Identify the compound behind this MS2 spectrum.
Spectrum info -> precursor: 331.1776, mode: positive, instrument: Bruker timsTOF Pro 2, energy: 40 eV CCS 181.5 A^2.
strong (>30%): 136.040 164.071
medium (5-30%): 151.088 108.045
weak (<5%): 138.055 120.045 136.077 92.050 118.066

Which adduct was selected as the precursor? [M+H]+. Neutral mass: 330.1692. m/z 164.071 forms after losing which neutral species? C8H13N3O. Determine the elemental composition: C17H22N4O3. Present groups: amide; pyridine; pyrazole. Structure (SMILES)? CCOc1nc(C)ccc1C(=O)NC1CCOC1c1ccnn1C.
